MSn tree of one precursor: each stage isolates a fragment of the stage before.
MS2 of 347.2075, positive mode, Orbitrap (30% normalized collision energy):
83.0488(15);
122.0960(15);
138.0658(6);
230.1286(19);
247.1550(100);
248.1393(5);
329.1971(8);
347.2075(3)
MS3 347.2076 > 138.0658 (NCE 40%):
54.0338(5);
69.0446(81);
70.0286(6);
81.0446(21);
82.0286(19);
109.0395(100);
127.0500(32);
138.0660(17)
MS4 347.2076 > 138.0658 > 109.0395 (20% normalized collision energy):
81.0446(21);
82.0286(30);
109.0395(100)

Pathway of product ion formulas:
C18H27N4O3+ -(C12H19NO2)-> C6H8N3O+ -(CH3N)-> C5H5N2O+
Which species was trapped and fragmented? [M+H]+
Anyone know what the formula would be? C18H26N4O3
What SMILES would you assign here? n1c(OC)ccnc1NCC12CC(NC(=O)C3CC3C)(C1)C(C)(C)O2
